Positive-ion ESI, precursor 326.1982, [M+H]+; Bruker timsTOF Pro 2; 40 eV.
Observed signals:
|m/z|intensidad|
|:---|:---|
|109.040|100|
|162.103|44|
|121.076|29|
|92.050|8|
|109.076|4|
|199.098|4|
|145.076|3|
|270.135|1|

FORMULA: C18H23N5O
SMILES: Cc1cc(C(=O)N(CCC#N)Cc2ccccn2)nn1C(C)(C)C
